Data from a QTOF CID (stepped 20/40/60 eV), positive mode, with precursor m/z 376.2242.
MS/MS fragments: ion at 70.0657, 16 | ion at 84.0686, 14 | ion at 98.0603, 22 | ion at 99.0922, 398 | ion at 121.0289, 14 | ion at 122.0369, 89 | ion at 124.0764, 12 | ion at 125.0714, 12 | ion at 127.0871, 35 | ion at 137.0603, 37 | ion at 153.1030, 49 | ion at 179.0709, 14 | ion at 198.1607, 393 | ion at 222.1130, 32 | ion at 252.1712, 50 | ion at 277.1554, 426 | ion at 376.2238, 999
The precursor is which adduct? [M+H]+. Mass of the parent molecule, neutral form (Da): 375.2158. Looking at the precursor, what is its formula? C20H30N3O4+. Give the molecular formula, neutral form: C20H29N3O4. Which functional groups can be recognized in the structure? amide; methoxy; tertiary amine; benzene ring; piperazine; pyrrolidine. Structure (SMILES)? N1(CC(=O)N2CCCC2)CCN(C(=O)CCOc2ccccc2OC)CC1.
